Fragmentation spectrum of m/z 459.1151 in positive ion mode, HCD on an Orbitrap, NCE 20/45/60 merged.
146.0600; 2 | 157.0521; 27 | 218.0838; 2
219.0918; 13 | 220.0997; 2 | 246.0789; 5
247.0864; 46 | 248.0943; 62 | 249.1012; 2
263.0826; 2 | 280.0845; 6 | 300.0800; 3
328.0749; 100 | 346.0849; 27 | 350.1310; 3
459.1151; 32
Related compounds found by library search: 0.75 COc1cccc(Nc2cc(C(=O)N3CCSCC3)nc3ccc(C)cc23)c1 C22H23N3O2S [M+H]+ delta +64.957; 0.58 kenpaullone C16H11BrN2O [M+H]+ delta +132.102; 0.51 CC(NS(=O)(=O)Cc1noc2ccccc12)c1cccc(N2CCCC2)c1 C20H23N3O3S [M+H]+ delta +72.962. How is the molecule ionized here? [M+H]+. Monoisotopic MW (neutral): 458.1082. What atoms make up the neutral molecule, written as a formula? C21H22N4O4S2. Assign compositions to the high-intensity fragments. 350.1310 C20H20N3OS+, 328.0749 C16H14N3O3S+, 300.0800 C15H14N3O2S+, 247.0864 C16H11N2O+, 219.0918 C15H11N2+. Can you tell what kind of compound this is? Quinolines and derivatives / Quinoline carboxamides. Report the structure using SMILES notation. COc1cccc2c(Nc3ccc(S(N)(=O)=O)cc3)cc(C(=O)N3CCSCC3)nc12. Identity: 4-{[8-METHOXY-2-(THIOMORPHOLINE-4-CARBONYL)QUINOLIN-4-YL]AMINO}BENZENE-1-SULFONAMIDE.
